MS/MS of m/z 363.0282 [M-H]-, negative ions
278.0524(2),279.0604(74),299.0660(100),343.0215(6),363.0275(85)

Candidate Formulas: C16H13FN2O3S2 (+0.9 ppm), C13H18Cl2N4S2 (+1.3 ppm), C15H10ClFN4O4 (-5.5 ppm), C11H22ClO5PS2 (+5.5 ppm), C10H15ClF6O3S (+5.5 ppm); 172 CHNOPSFCl formulas within 10 ppm
Formula: C16H13FN2O3S2
Fragments: 343.0215 C16H11N2O3S2-, 299.0660 C16H12FN2OS-
Groups: sulfone; benzene ring; thiophene; pyrimidine; aryl fluoride
Smiles: O=c1[nH]c(Cc2ccccc2F)nc2sc3c(c12)CCS(=O)(=O)C3
Instrument: Bruker timsTOF Pro 2
Collision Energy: 20 eV
Ccs: 251.4
